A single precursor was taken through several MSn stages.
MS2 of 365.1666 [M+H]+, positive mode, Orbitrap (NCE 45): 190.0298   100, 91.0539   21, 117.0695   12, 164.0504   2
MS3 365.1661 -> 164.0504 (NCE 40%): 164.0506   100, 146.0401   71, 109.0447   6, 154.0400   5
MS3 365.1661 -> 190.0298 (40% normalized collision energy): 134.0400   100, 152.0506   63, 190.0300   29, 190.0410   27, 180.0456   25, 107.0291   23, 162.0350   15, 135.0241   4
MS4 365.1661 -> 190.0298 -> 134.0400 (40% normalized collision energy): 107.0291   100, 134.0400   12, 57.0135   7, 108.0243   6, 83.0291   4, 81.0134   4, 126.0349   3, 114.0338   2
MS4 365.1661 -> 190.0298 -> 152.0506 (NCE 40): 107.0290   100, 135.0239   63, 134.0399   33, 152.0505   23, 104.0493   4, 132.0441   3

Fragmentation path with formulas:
C22H22FN2O2+ -(C13H15NO)-> C9H7FNO+
C22H22FN2O2+ -(C12H17N)-> C10H5FNO2+ -(C2O2)-> C8H5FN+
1. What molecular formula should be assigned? C22H21FN2O2
2. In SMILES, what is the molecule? CC1C(Cc2ccccc2)CCN1C(=O)c1cc(F)c2[nH]c(=O)ccc2c1
